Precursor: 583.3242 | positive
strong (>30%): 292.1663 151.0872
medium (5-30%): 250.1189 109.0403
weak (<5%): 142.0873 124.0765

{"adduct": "[2M+H]+", "formula": "C15H21N3O3", "rdbe": "7", "smiles": "Cc1nn(C(C)C)cc1C(=O)N1C2CCC1C(C(=O)O)C2", "instrument": "Bruker timsTOF Pro 2", "collision_energy": "stepped 20/40/60 eV", "ccs": "227.4"}
